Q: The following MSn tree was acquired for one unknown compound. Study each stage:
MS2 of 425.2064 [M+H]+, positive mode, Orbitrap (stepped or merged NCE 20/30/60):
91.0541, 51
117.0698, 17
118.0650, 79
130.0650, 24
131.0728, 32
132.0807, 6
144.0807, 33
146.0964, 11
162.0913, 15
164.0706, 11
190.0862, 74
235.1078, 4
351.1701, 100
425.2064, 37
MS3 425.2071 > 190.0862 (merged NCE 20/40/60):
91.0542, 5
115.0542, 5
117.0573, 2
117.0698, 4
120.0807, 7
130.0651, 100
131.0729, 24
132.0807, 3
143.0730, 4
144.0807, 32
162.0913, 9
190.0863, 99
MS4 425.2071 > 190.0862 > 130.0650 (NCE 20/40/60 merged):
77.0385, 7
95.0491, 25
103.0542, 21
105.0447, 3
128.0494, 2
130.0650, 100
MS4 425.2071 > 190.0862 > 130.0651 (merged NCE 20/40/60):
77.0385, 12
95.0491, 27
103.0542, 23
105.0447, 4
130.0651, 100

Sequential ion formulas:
C24H29N2O5+ -(C13H17NO3)-> C11H12NO2+ -(C2H4O2)-> C9H8N+
C24H29N2O5+ -(C13H17NO3)-> C11H12NO2+ -(C2H4O2)-> C9H8N+
FORMULA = C24H28N2O5
NAME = benazepril
SMILES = CCOC(=O)C(CCc1ccccc1)NC1CCc2ccccc2N(CC(=O)O)C1=O
